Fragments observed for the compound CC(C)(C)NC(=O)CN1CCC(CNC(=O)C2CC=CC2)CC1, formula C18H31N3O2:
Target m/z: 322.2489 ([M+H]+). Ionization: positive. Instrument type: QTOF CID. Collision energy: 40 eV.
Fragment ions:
221.166  100 C13H21N2O+, 110.097  70 C7H12N+, 155.119  17 C8H15N2O+, 178.124  17 C11H16NO+, 84.081  15 C5H10N+, 127.124  15 C7H15N2+, 67.055  9 C5H7+, 96.081  5 C6H10N+, 95.050  4 C6H7O+, 82.066  4 C5H8N+, 211.181  3 C12H23N2O+, 266.188  3 C14H24N3O2+, 98.097  3 C6H12N+
Ion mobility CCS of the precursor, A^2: 192.1
